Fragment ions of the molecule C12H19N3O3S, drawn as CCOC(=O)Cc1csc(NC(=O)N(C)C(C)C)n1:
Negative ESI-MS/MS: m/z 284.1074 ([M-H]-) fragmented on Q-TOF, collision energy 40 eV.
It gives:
**ABUNDANT [above 30% of base peak]** 140.0834
**LESS ABUNDANT [5-30%]** 164.9760 / 137.9882 / 185.0404 / 210.0707
**LOW ABUNDANCE [below 5%]** 168.0224 / 238.0622
CCS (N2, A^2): 173.1
